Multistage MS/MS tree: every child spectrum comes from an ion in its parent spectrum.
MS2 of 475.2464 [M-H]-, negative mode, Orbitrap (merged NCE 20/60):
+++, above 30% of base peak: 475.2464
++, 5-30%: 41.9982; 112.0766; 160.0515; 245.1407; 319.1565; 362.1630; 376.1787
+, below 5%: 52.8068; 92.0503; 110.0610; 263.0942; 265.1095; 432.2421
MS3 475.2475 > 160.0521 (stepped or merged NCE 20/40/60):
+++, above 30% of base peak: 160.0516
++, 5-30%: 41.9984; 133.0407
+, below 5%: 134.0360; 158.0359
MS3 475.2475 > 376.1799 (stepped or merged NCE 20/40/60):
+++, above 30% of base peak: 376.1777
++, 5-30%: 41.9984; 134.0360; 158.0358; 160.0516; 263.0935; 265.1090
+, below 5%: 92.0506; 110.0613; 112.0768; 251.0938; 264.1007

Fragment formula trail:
C26H31N6O3- -(C18H25N3O2)-> C8H6N3O-
formula: C26H32N6O3
smiles: NC(=O)C1CCCN(c2ccc(C(=O)Nc3ccc(N4CCN(C(=O)C5CC5)CC4)nc3)cc2)C1
